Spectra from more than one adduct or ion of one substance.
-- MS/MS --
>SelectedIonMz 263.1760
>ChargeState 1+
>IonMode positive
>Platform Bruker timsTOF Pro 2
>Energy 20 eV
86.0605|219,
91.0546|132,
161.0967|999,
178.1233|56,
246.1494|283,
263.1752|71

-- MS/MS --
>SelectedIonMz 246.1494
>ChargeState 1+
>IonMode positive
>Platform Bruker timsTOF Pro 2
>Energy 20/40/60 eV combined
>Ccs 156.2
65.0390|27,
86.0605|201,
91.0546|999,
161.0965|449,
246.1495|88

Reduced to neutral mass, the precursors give 262.1687 from 263.1760 as [M+H]+; 262.1687 from 246.1494 as [M+H-NH3]+.
FORMULA	C15H22N2O2
FRAGMENTS	from the [M+H-NH3]+ precursor, 161.0965 C11H13O+, 91.0546 C7H7+, 86.0605 C4H8NO+
SMILES	NCCCC(=O)NC(c1ccccc1)C1CCCO1
